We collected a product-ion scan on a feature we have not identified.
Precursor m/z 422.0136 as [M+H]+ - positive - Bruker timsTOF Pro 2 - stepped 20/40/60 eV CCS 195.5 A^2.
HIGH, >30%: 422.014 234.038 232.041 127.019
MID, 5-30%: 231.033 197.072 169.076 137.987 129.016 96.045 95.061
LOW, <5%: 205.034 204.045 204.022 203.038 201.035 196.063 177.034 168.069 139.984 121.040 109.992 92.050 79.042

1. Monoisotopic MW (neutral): 421.0055
2. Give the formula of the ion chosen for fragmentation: C18H14Cl2N3O3S+
3. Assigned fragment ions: 231.033 C12H8ClN2O+, 197.072 C12H9N2O+, 169.076 C11H9N2+, 121.040 C6H5N2O+, 95.061 C5H7N2+
4. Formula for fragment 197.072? C12H9N2O+
5. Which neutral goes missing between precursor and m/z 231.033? C6H6ClNO2S
6. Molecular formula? C18H13Cl2N3O3S
7. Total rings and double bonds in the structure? 13
8. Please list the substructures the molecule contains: amide, aniline nitrogen, sulfonamide, benzene ring, pyridine, aryl chloride
9. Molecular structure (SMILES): O=C(Nc1cccnc1)c1cc(S(=O)(=O)Nc2ccc(Cl)cc2)ccc1Cl
